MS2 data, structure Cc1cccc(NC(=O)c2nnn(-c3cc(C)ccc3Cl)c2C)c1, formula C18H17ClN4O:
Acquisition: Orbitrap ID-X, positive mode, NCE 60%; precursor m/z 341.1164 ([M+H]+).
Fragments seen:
**S (30-100%)** 125.0147 [C7H6Cl+] / 166.0414 / 178.0413
**M (5-30%)** 144.0807
